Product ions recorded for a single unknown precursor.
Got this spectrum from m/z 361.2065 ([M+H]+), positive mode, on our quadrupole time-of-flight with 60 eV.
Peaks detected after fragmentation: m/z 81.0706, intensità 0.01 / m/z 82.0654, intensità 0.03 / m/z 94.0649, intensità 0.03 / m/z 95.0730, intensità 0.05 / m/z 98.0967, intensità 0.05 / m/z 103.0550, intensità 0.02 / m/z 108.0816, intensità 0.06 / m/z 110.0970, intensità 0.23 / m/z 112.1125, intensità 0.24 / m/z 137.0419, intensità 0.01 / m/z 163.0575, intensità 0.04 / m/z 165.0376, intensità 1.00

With [M+H]+ as the ion type, we get M = 361.2065 - 1.0073 = 360.1992.
43 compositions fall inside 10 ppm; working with C19H28N4OS (+2.3 ppm; RDBE 8).
Annotated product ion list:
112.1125 C7H14N+, loss of C12H15N3OS
110.0970 C7H12N+, loss of C12H17N3OS
108.0816 C7H10N+, loss of C12H19N3OS
98.0967 C6H12N+, loss of C13H17N3OS
95.0730 C6H9N+, loss of C13H20N3OS
94.0649 C6H8N+, loss of C13H21N3OS
82.0654 C5H8N+, loss of C14H21N3OS
Fragment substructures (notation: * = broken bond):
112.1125 *CC1CCCN(C)C1
110.0970 *CC1CCCN(C)C1
98.0967 *C1CCCN(C)C1
95.0730 *CC1CCCN(*)C1
ID: C1C(CN(C)Cc2nnc(-c3cc4c(s3)CCCC4)o2)CCCN1C  FORMULA: C19H28N4OS
